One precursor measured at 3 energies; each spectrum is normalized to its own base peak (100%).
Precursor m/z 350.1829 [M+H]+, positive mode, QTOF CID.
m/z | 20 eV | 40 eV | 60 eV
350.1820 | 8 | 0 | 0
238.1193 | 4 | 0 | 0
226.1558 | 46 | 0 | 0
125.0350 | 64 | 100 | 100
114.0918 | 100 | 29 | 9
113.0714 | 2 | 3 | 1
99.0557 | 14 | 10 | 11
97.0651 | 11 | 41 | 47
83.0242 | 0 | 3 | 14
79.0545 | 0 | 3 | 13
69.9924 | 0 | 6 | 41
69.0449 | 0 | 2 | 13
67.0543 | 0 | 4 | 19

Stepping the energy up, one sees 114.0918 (C6H12NO+) lose its lead to 125.0350 (C5H5N2O2+).
1. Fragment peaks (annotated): 226.1558 C11H20N3O2+; 125.0350 C5H5N2O2+; 114.0918 C6H12NO+; 99.0557 C4H7N2O+; 97.0651 C6H9O+; 83.0242 C3H3N2O+; 79.0545 C6H7+; 69.0449 C3H5N2+
2. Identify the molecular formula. C16H23N5O4
3. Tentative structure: Cc1cc(NC(=O)NC(c2nc(C(C)C)no2)C2CCOCC2)no1
